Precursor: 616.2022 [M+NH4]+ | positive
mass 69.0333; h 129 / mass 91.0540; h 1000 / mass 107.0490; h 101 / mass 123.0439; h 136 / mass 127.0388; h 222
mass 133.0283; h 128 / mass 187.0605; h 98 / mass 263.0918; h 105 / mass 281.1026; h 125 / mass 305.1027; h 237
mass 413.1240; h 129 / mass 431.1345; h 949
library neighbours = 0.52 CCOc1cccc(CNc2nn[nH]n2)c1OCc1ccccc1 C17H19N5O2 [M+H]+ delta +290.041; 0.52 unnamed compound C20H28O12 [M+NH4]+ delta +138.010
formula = C30H30O13
fragments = 431.1345 C22H23O9+; 305.1027 C16H17O6+; 127.0388 C6H7O3+; 123.0439 C7H7O2+; 91.0540 C7H7+
rdbe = 16
class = Lipids and lipid-like molecules > Saccharolipids
groups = ester, ketone, alcohol, glycoside, benzene ring
smiles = O=C1C=CC(O)(CC(=O)OCC2OC(OC(=O)CC3(O)C=CC(=O)C=C3)C(OC(=O)Cc3ccccc3)C(O)C2O)C=C1
name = Jacaglabroside b
reported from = Jacaranda glabra
instrument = Orbitrap ID-X
collision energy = stepped or merged NCE 15/20/60
